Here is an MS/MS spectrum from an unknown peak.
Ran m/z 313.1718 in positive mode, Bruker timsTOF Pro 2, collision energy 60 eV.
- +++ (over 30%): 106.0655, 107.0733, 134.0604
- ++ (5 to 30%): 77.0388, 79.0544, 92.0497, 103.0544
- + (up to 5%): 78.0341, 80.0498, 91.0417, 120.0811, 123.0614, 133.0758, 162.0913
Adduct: [M+H]+
Formula: C19H21FN2O
Name: N-cyclopropyl-N-[1-(2-fluorophenyl)ethyl]-2-(6-methylpyridin-3-yl)acetamide
Smiles: c1cccc(F)c1C(C)N(C(=O)Cc1ccc(C)nc1)C1CC1
